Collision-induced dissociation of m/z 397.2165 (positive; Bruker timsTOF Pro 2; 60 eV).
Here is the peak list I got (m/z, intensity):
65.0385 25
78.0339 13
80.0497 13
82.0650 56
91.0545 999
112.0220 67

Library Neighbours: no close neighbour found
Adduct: [M+H]+
Formula: C20H32N2O4S
Diagnostic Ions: 91.0545 = benzyl/tropylium
Smiles: CCOCC(NC(=O)C1CCN(S(=O)(=O)Cc2ccccc2)CC1)C(C)C
Name: N-(1-ethoxy-3-methylbutan-2-yl)-1-phenylmethanesulfonylpiperidine-4-carboxamide
